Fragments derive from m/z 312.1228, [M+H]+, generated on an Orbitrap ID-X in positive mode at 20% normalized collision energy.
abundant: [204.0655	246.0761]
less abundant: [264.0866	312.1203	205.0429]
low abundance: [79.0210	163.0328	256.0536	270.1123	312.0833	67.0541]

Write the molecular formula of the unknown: C18H17NO4. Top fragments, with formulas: 246.0761 C13H12NO4+, 204.0655 C11H10NO3+. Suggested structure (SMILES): N1(c2ccc(OC(C)=O)cc2C)C(=O)C2C3C=CC(C3)C2C1=O.
